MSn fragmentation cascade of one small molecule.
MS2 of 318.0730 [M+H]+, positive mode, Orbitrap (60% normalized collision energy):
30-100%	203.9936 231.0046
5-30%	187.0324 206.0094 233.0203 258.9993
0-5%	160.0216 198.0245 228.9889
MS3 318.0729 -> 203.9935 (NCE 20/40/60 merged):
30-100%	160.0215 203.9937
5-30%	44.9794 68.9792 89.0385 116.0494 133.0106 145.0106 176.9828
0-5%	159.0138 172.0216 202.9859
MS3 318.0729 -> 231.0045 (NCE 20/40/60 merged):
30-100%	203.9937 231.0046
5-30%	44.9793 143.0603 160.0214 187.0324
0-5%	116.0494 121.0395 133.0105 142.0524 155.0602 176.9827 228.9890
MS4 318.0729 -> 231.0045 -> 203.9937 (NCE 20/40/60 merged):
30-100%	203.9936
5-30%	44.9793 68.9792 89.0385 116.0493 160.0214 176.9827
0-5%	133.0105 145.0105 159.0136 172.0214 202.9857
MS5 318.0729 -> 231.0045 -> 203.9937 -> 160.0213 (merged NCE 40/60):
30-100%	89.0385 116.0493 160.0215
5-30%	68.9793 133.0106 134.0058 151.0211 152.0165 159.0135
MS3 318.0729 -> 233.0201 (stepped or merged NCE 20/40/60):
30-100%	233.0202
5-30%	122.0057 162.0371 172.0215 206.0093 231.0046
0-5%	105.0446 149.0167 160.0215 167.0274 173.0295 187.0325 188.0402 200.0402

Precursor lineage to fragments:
C15H16N3OS2+ -(C4H9NO)-> C11H7N2S2+ -(CHN)-> C10H6NS2+ -(CS)-> C9H6NS+
C15H16N3OS2+ -(C4H7NO)-> C11H9N2S2+
1. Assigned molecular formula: C15H15N3OS2
2. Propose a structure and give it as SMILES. c1cc2c(N)c(C(=O)NC(C)C)sc2nc1-c1cccs1
